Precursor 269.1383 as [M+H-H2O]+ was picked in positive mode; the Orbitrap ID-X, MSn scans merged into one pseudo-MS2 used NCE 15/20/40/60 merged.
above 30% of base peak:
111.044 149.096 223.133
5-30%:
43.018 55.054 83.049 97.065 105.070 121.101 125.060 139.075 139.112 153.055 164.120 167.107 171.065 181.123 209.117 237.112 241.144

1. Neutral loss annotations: CH2O2 (formic acid (or H2O + CO)) to 223.133
2. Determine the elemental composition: C14H22O6
3. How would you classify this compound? Lipids and lipid-like molecules > Fatty Acyls > Fatty alcohols
4. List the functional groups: ester; lactone; ketone; alcohol; methoxy
5. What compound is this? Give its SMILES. CCC(C)(C(=O)CC1C(=O)OC(C)(O)C1C)C(=O)OC
6. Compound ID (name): methyl 2-ethyl-4-[(3R,4R,5S)-5-hydroxy-4,5-dimethyl-2-oxooxolan-3-yl]-2-methyl-3-oxobutanoate
7. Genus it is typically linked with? Curvularia
